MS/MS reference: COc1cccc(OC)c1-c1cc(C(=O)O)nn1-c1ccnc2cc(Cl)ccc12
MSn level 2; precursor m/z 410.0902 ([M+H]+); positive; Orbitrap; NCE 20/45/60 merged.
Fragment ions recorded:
149.047 25
163.018 64
164.026 31
164.071 76
168.068 83
179.037 33
180.021 46
189.021 50
203.037 332
229.053 49
249.087 27
312.018 28
320.059 36
323.059 26
350.070 43
410.090 999
